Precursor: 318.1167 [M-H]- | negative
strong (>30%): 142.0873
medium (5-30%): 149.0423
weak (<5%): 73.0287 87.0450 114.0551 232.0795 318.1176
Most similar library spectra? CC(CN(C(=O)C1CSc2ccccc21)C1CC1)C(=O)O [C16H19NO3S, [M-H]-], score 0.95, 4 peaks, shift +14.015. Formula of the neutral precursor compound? C17H21NO3S. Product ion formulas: 232.0795 C13H14NOS-; 149.0423 C9H9S-; 142.0873 C7H12NO2-. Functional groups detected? carboxylic acid, amide, thioether, benzene ring. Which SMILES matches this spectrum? CC(CN(C(=O)C1SCCc2ccccc21)C1CC1)C(=O)O. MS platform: Bruker timsTOF Pro 2. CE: stepped 20/40/60 eV. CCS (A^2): 176.7.
